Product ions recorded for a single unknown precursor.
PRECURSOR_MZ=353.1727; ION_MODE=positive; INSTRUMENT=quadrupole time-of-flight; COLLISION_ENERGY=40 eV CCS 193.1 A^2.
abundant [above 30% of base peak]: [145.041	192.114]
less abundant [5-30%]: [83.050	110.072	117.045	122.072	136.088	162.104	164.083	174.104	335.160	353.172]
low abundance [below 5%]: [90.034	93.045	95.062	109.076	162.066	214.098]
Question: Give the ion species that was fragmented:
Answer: [M+H]+
Question: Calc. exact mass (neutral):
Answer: 352.1648
Question: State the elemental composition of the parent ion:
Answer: C18H21N6O2+
Question: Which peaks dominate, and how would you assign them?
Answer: 192.114 C10H14N3O+; 145.041 C8H5N2O+; 110.072 C5H8N3+
Question: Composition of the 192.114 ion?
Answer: C10H14N3O+
Question: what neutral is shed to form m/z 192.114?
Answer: C8H7N3O
Question: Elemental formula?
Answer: C18H20N6O2
Question: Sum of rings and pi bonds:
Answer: 12
Question: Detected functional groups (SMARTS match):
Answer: amide; aniline nitrogen; pyridine; imidazole; pyrimidine
Question: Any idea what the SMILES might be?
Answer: c1ncc2cc(C(=O)NC3CCOCC3Nc3ccnc(C)n3)ccn12
